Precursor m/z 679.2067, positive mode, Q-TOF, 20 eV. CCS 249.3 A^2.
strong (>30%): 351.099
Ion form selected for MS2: [2M+Na]+
Neutral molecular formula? C15H13FN6O2
Parent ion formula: C30H26F2N12NaO4+
Rings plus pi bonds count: 12
